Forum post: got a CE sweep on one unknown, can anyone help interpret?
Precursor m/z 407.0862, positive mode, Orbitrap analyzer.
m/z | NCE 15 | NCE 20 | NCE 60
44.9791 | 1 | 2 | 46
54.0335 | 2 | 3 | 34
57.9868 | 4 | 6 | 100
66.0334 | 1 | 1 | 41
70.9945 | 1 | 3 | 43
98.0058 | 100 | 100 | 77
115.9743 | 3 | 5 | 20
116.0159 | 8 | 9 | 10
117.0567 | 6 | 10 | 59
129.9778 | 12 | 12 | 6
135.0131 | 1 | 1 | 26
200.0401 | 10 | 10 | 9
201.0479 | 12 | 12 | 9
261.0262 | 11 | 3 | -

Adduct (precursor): [M+H]+. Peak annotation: 261.0262 C11H9N4S2+, 115.9743 C4H4S2+, 70.9945 C3H3S+, 44.9791 CHS+. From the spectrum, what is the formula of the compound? C18H14N8S2. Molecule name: 2-phenyl-5-({4-[(2-phenyl-2H-tetraazol-5-yl)sulfanyl]-2-butynyl}sulfanyl)-2H-tetraazole. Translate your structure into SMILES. C(#CCSc1nnn(-c2ccccc2)n1)CSc1nnn(-c2ccccc2)n1.
